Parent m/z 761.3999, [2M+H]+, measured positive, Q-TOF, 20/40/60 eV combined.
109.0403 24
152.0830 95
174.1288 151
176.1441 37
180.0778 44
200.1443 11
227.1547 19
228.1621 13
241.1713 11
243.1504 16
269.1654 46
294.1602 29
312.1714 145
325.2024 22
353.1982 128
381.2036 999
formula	C20H24N6O2
precursor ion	C40H49N12O4+
fragments	381.2036 C20H25N6O2+; 176.1441 C12H18N+; 174.1288 C12H16N+
smiles	Cc1nnc(Cn2nnc(C(=O)N3CCC(Cc4ccccc4)CC3)c2C)o1
name	4-benzyl-1-{5-methyl-1-[(5-methyl-1,3,4-oxadiazol-2-yl)methyl]-1H-1,2,3-triazole-4-carbonyl}piperidine
